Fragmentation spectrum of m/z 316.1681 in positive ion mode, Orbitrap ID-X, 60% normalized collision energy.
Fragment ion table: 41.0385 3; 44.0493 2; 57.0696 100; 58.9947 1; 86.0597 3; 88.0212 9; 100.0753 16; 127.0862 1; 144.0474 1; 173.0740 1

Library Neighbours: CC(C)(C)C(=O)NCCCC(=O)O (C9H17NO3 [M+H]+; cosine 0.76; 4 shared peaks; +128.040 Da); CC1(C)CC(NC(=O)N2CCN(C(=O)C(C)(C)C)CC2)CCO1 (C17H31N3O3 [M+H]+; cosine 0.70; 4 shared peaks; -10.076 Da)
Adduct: [M+H]+
Formula: C14H25N3O3S
Fragments: 100.0753 C5H10NO+, 88.0212 C3H6NS+, 57.0696 C4H9+
Diagnostic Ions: 57.0696 = butyl cation
Groups: amide; thioether
Smiles: CC(=O)NCCCNC(=O)C1CSCN1C(=O)C(C)(C)C
